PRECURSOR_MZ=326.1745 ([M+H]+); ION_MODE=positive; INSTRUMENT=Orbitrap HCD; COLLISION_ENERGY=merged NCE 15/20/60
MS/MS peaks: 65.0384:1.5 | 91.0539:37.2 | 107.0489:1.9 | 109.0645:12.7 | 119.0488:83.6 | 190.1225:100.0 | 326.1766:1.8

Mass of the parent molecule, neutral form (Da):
325.1678
Precursor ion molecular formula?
C20H24NO3+
Major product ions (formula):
190.1225 C12H16NO+; 119.0488 C8H7O+; 91.0539 C7H7+
Interpret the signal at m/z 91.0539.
C7H7+
Single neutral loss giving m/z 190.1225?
C8H8O2
Provide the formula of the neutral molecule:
C20H23NO3
Equivalents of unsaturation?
10
Moieties:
ester, amide, benzene ring
Give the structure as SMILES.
CCC(COC(=O)c1ccccc1C)NC(=O)c1ccccc1C
